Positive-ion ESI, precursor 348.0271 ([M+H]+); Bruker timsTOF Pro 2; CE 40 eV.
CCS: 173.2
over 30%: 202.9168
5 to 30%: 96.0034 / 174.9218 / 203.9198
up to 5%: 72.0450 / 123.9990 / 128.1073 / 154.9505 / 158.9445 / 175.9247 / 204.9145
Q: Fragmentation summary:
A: 202.9168 C6H4BrOS+, 174.9218 C5H4BrS+, 96.0034 C5H4S+
Q: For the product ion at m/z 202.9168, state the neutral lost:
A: C7H15NO2
Q: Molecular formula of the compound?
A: C13H18BrNO3S
Q: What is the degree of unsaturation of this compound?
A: 5
Q: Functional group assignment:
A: amide, sulfone, benzene ring, aryl bromide
Q: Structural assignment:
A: CCC(C)NC(=O)CCS(=O)(=O)c1cccc(Br)c1
